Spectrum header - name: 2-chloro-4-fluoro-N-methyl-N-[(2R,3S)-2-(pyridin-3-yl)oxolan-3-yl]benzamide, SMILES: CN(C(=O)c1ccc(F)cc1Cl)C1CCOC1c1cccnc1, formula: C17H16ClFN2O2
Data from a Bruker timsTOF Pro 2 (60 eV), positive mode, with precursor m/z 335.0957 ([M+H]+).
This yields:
above 30% of base peak | 156.986 [C7H3ClFO+]; 148.076 [C9H10NO+]; 128.991 [C6H3ClF+]; 80.050 [C5H6N+]; 131.050 [C9H7O+]; 103.054 [C8H7+]; 130.066 [C9H8N+]; 79.042 [C5H5N+]
5-30% | 77.038 [C6H5+]; 121.065 [C8H9O+]; 120.082; 91.054; 133.053; 110.060 [C6H8NO+]; 93.070; 118.066; 108.045 [C6H6NO+]; 93.057 [C6H7N+]
Ion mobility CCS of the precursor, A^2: 174.0
